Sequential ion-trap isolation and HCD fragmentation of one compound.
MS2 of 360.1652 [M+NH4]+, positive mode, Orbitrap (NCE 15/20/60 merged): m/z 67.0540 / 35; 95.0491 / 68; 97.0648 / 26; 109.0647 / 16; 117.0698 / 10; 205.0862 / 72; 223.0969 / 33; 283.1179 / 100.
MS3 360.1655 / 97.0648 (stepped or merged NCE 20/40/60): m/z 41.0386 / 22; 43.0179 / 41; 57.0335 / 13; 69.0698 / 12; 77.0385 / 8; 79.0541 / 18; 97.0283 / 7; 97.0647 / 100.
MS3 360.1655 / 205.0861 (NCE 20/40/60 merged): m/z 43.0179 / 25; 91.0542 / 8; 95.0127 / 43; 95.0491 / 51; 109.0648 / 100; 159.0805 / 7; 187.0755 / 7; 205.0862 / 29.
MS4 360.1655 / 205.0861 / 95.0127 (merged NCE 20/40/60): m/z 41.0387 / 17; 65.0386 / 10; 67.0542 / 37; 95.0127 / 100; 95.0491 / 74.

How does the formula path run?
C16H26NO8+, minus C10H17NO7 gives C6H9O+
C16H26NO8+, minus C4H13NO5 gives C12H13O3+, minus C7H10O gives C5H3O2+
1. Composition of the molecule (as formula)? C16H22O8
2. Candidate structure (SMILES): CC(=O)OC(C)C(C=CC(O)C(O)C1CC=CC(=O)O1)OC(C)=O
